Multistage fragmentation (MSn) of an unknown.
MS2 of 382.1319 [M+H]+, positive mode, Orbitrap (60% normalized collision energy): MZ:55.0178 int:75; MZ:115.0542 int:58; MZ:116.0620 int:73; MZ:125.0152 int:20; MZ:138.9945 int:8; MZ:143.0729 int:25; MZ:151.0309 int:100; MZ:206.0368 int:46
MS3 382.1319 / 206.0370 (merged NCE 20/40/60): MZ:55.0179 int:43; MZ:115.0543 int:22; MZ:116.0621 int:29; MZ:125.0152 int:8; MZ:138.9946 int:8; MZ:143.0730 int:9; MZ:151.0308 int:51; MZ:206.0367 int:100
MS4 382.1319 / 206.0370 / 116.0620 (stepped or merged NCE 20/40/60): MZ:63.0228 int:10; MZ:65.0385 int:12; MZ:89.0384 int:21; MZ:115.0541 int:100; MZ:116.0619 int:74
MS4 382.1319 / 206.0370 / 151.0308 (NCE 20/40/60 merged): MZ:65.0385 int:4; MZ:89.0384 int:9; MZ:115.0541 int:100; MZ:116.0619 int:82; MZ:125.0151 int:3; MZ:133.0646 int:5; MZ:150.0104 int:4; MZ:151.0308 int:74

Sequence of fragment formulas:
C21H21ClN3O2+, minus C10H12N2O gives C11H9ClNO+, minus C2HClNO gives C9H8+
C21H21ClN3O2+, minus C10H12N2O gives C11H9ClNO+, minus C2HNO gives C9H8Cl+
1. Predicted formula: C21H20ClN3O2
2. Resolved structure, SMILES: CC(Nc1ccc2c(c1)CCCC(=O)N2)c1ncc(-c2ccc(Cl)cc2)o1
